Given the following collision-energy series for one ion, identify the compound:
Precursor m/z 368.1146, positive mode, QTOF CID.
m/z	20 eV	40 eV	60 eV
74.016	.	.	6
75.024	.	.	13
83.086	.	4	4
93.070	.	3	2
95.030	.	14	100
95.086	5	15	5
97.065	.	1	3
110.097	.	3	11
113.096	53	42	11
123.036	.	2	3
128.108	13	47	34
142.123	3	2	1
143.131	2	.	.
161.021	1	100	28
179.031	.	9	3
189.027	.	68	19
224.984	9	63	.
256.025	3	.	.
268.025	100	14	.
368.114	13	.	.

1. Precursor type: [M+H]+
2. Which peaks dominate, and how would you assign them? 268.025 C9H9F3NO3S+, 224.984 C7H4F3O3S+, 161.021 C7H4F3O+, 128.108 C7H14NO+, 113.096 C7H13O+, 110.097 C7H12N+, 95.086 C7H11+
3. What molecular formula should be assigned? C15H20F3NO4S
4. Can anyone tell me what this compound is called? N-methyl-N-[2-(oxan-4-yl)ethyl]-3-(trifluoromethoxy)benzene-1-sulfonamide
5. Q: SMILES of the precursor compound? CN(CCC1CCOCC1)S(=O)(=O)c1cccc(OC(F)(F)F)c1
